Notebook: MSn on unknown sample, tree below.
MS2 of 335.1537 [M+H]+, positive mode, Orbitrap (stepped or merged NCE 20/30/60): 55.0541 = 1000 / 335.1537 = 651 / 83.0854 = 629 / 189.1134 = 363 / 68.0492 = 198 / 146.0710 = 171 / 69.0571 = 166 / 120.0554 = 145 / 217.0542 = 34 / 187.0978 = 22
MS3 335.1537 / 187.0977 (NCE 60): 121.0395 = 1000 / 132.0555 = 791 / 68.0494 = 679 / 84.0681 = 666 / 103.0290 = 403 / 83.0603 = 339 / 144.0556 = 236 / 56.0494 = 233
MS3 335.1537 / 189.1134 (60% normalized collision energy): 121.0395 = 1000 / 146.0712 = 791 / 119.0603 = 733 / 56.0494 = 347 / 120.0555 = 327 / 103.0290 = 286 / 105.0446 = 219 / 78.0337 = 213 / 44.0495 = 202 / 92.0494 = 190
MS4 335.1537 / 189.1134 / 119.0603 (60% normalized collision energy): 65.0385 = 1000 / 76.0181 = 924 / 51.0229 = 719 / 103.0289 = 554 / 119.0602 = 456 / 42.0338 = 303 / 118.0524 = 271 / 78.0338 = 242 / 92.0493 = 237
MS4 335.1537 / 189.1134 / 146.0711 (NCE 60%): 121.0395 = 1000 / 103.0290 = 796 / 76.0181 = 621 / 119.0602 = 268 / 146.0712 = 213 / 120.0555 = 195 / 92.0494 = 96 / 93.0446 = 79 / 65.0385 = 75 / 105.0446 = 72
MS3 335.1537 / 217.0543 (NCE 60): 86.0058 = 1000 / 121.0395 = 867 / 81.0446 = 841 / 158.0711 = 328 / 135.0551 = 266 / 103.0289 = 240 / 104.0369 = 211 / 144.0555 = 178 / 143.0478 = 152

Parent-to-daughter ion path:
C16H23N4O2S+, minus C6H12O2S gives C10H11N4+
C16H23N4O2S+, minus C6H10O2S gives C10H13N4+, minus C3H6N2 gives C7H7N2+
C16H23N4O2S+, minus C6H10O2S gives C10H13N4+, minus C2H5N gives C8H8N3+
C16H23N4O2S+, minus C6H14O2 gives C10H9N4S+
formula: C16H22N4O2S
smiles: C(C1CCCC1)S(=O)(=O)N1CCN(c2cc(C#N)ccn2)CC1
